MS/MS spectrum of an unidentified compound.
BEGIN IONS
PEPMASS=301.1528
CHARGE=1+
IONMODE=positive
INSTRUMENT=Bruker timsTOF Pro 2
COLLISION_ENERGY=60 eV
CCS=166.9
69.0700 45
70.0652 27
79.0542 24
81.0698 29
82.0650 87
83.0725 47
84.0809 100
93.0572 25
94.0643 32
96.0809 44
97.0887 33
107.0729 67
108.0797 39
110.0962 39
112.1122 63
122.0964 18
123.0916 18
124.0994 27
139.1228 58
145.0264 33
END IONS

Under [M+H]+, neutral M equals 301.1528 - 1.0073 = 300.1455 Da.
Elemental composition C15H19F3N2O (+1.9 ppm, RDBE 6), picked from 30 formulas within 10 ppm.
Assign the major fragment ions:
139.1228 C8H15N2+, loss of C7H5F3O
112.1122 C7H14N+, loss of C8H6F3NO
110.0962 C7H12N+, loss of C8H8F3NO
107.0729 C7H9N+, loss of C8H11F3NO
96.0809 C6H10N+, loss of C9H10F3NO
84.0809 C5H10N+, loss of C10H10F3NO; tetrahydropyridinium (piperidine type)
83.0725 C5H9N+, loss of C10H11F3NO
82.0650 C5H8N+, loss of C10H12F3NO
69.0700 C5H9+, loss of C10H11F3N2O
The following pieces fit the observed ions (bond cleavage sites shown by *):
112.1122 *C1CCN(C)CC1C
110.0962 *C1CCN(C)CC1C
84.0809 *CN(C)CC(*)C
83.0725 *CN(C)CC(*)C
All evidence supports C15H19F3N2O with the connectivity CC1CN(C)CCC1NC(=O)C(F)(F)c1ccc(F)cc1.
